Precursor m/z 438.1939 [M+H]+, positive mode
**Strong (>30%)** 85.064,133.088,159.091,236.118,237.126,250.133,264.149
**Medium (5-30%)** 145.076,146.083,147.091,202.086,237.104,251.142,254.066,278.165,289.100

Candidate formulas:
C23H32FNO2S2 (+1.8 ppm), C11H27F3N9O4P (-2.2 ppm), C11H33ClN9O3PS (+3.0 ppm), C17H25FN9O2P (+3.1 ppm), C23H27N5O2S (-4.4 ppm); 75 CHNOPSFCl formulas within 5 ppm
Assigned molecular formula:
C23H27N5O2S
What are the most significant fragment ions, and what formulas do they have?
278.165 C18H20N3+, 159.091 C10H11N2+, 147.091 C9H11N2+, 146.083 C9H10N2+, 145.076 C9H9N2+
What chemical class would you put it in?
Benzene and substituted derivatives / Sulfanilides
What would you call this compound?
1-ETHYL-N-{3-[2-(1-PROPYL-1H-1,3-BENZODIAZOL-2-YL)ETHYL]PHENYL}-1H-PYRAZOLE-4-SULFONAMIDE
Annotated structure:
CCn1cc(S(=O)(=O)Nc2cccc(CCc3nc4ccccc4n3CCC)c2)cn1
MS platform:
Orbitrap ID-X
Which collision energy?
NCE 45
